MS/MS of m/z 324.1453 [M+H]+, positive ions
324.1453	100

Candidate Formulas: C17H17N5O2 (-0.6 ppm), C11H22ClF4N3O (-2.3 ppm), C12H20F3N5S (-3.5 ppm); 17 CHNOPSFCl formulas within 5 ppm
Formula: C17H17N5O2
Smiles: O=C(c1cc(=O)n2[nH]cnc2n1)N1CCC(Cc2ccccc2)C1
Instrument: Orbitrap ID-X
Collision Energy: NCE 20%
